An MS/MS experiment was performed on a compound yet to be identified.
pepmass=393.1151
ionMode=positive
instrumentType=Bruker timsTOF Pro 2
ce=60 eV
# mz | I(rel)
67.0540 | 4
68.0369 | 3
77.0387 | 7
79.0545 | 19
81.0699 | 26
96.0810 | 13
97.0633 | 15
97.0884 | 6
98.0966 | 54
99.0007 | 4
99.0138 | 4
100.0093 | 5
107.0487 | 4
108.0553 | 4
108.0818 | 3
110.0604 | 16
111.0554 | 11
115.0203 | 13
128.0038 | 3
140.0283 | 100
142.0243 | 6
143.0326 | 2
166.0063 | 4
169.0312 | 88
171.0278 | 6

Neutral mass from [M+H]+: 393.1151 - 1.0073 = 392.1078 Da.
Got 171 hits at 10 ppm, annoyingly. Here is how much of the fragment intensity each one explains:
C13H18F2N6O4S 0.0 ppm, 100%
C11H12F4N10O2 -0.7 ppm, 100%
C18H21ClN4O2S +1.1 ppm, 100%
C17H21N4O3PS +1.6 ppm, 100%
C12H16F3N8O2P -2.0 ppm, 100%
Both C18H21ClN4O2S and C11H12F4N10O2 account for the product ions equally. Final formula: C18H21ClN4O2S (+1.1 ppm, RDBE 10).
What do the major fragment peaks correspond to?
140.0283 C5H6N3S+, loss of C13H16ClNO2
110.0604 C6H8NO+, loss of C12H14ClN3OS
98.0966 C6H12N+, loss of C12H10ClN3O2S
96.0810 C6H10N+, loss of C12H12ClN3O2S
81.0699 C6H9+, loss of C12H13ClN4O2S
79.0545 C6H7+, loss of C12H15ClN4O2S
77.0387 C6H5+, loss of C12H17ClN4O2S; phenyl
Explained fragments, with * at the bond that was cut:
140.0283 *CSc1nnc(C*)n1C
110.0604 *C(=O)N(*)C1=CCCC1
98.0966 *N(C)C1=CCCC1
96.0810 *N(C)C1=CCCC1
The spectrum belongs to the C18H21ClN4O2S compound CN(C(=O)CSc1nnc(COc2ccccc2Cl)n1C)C1=CCCC1.
